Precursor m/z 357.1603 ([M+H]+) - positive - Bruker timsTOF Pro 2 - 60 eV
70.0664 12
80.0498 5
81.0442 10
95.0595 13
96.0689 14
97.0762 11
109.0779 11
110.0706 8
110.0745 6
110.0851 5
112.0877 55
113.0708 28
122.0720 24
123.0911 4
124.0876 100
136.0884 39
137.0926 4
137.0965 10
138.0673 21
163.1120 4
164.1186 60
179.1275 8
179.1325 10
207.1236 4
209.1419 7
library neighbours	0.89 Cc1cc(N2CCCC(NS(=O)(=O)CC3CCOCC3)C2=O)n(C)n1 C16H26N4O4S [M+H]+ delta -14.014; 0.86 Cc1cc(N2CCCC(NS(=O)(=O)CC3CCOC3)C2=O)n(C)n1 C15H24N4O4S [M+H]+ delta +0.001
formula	C15H24N4O4S
fragments	164.1186 C9H14N3+; 138.0673 C6H8N3O+; 136.0884 C7H10N3+; 124.0876 C6H10N3+; 122.0720 C6H8N3+; 113.0708 C5H9N2O+; 112.0877 C5H10N3+; 96.0689 C5H8N2+
rdbe	6
smiles	Cc1cc(N2CCCC(NS(=O)(=O)C3CCOCC3)C2=O)n(C)n1
name	N-[1-(1,3-dimethyl-1H-pyrazol-5-yl)-2-oxopiperidin-3-yl]oxane-4-sulfonamide
